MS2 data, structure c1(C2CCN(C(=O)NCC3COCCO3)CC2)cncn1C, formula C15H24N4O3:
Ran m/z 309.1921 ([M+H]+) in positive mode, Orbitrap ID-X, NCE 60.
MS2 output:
# abundant (> 30 %)
95.0603 [C5H7N2+] / 121.0760 [C7H9N2+] / 164.0819 [C8H10N3O+] / 166.1339 [C9H16N3+]
# less abundant (5–30 %)
56.0494 [C3H6N+] / 82.0650 [C5H8N+] / 83.0603 [C4H7N2+] / 84.0807 [C5H10N+] / 108.0680 [C6H8N2+] / 108.0807 [C7H10N+] / 109.0759 [C6H9N2+] / 127.0502 [C5H7N2O2+] / 135.0916 [C8H11N2+] / 147.0916 [C9H11N2+] / 149.1073 [C9H13N2+] / 192.1132 [C10H14N3O+]
